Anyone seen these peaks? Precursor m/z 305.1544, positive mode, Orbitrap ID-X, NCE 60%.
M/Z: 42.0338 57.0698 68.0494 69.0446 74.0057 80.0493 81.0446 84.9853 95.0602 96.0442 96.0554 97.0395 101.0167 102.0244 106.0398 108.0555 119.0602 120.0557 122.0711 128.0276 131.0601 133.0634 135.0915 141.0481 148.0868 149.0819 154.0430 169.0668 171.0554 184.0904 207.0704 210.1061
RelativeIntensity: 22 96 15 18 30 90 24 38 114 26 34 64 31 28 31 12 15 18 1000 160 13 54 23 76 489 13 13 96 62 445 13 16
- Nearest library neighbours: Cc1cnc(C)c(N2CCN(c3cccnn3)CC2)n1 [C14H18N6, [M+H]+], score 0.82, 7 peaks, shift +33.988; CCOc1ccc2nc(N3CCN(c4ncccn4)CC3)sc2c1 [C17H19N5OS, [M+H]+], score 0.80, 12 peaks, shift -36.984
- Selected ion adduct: [M+H]+
- Formulas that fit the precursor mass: C14H20N6S (+0.4 ppm), C12H22FN4O2P (+2.2 ppm), C13H24F4OS (-4.2 ppm); 16 CHNOPSFCl formulas within 5 ppm
- State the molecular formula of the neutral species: C14H20N6S
- Groups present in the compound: piperazine, pyrimidine
- Tentative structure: CC(C)(C)c1nnc(N2CCN(c3ncccn3)CC2)s1
